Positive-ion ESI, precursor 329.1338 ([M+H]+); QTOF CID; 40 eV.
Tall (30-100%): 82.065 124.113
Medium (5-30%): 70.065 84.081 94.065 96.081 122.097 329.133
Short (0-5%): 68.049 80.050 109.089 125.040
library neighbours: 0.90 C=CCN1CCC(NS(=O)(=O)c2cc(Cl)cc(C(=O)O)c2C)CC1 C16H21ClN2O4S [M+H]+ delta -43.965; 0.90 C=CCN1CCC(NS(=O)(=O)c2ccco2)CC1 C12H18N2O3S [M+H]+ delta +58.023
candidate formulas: C15H19ClF2N4 (-0.3 ppm), C15H21FN2O3S (+2.5 ppm), C11H21FN2O8 (-5.1 ppm), C18H20N2O2S (+6.0 ppm); 61 CHNOPSFCl formulas within 10 ppm
formula: C15H21FN2O3S
fragments: 124.113 C8H14N+; 96.081 C6H10N+; 94.065 C6H8N+; 84.081 C5H10N+; 82.065 C5H8N+
rdbe: 6
smiles: C=CCN1CCC(NS(=O)(=O)c2ccc(F)c(OC)c2)CC1
name: 4-fluoro-3-methoxy-N-[1-(prop-2-en-1-yl)piperidin-4-yl]benzene-1-sulfonamide
